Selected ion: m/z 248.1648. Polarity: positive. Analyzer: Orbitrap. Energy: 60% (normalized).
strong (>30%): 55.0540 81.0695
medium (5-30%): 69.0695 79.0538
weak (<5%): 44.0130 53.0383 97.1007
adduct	[M+H-H2O]+
formula	C15H23NO3
groups	carboxylic acid, amide
smiles	CC1CCC(NC(=O)C2CC=CCC2C(=O)O)CC1
